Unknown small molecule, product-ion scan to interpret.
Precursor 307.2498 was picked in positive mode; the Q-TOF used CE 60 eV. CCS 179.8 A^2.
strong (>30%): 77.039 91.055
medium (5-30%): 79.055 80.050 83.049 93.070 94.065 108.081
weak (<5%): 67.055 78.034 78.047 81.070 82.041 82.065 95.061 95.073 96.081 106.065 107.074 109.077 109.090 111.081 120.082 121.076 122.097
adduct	[M+H]+
formula	C17H30N4O
smiles	CCOC1CC(N(C)Cc2cn(C(C)(C)C)nn2)C12CCC2
